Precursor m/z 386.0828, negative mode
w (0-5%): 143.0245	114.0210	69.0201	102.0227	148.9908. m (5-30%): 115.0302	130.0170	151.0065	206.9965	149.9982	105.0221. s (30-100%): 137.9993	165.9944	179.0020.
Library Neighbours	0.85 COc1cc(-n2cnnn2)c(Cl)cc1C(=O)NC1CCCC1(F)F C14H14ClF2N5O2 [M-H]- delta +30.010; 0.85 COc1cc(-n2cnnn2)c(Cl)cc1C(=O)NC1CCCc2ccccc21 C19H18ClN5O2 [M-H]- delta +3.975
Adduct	[M-H]-
Formula	C18H15ClFN5O2
Precursor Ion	C18H14ClFN5O2-
Groups	amide; methoxy; benzene ring; aryl fluoride; aryl chloride
Smiles	COc1cc(-n2cnnn2)c(Cl)cc1C(=O)NC1CC1c1cccc(F)c1
Name	5-chloro-N-[2-(3-fluorophenyl)cyclopropyl]-2-methoxy-4-(1H-1,2,3,4-tetrazol-1-yl)benzamide
Instrument	Bruker timsTOF Pro 2
Collision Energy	60 eV
Ccs	194.5
